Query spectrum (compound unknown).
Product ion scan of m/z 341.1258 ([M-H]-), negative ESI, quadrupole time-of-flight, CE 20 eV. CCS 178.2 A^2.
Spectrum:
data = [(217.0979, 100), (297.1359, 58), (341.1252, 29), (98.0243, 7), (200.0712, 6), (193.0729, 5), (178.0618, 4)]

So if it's [M-H]-, the molecule itself is 341.1258 + 1.0073 = 342.1331 Da.
At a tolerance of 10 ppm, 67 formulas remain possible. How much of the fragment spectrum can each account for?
C17H18N4O4 +0.8 ppm, 100%
C10H18N10O2S -1.2 ppm, 100%
C14H19FN4O5 -2.5 ppm, 100%
C12H19ClN8O2 +3.3 ppm, 100%
C11H19N8O3P +3.8 ppm, 100%
Fragment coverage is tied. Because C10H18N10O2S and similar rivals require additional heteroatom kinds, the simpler C17H18N4O4 is chosen (+0.8 ppm; RDBE 11).
Assign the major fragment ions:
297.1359 C16H17N4O2-, loss of carbon dioxide (CO2)
217.0979 C12H13N2O2-, loss of C5H4N2O2
200.0712 C12H10NO2-, loss of C5H7N3O2
193.0729 C8H9N4O2-, loss of C9H8O2
178.0618 C8H8N3O2-, loss of C9H9NO2
98.0243 C4H4NO2-, loss of C13H13N3O2
Putative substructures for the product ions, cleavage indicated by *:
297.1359 *Cn1ccc(NC(=O)C2CC(=O)N(Cc3ccccc3)C2)n1
217.0979 *NC(=O)C1CC(=O)N(Cc2ccccc2)C1
200.0712 *C(=O)C1CC(=O)N(Cc2ccccc2)C1
193.0729 *N1CC(C(=O)Nc2ccn(*)n2)CC1=O
Assigned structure n1c(NC(=O)C2CC(=O)N(Cc3ccccc3)C2)ccn1CC(=O)O; molecular formula C17H18N4O4.
